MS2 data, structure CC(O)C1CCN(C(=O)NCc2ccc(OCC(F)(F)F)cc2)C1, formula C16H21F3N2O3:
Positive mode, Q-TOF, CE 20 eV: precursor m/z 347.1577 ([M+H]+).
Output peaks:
big peaks: 116.1078 [C6H14NO+]; 142.0870 [C7H12NO2+]; 189.0529 [C9H8F3O+]; 347.1580 [C16H22F3N2O3+] | mid-size peaks: 98.0970 [C6H12N+]; 198.1130; 234.0581
Collision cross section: 183.6
